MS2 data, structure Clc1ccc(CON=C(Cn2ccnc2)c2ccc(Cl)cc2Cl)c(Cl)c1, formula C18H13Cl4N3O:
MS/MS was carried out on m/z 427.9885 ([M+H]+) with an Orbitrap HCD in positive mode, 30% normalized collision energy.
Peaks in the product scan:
(81.045,8)
(82.052,100)
(158.976,9)
(234.043,25)
(269.011,11)
(427.988,4)
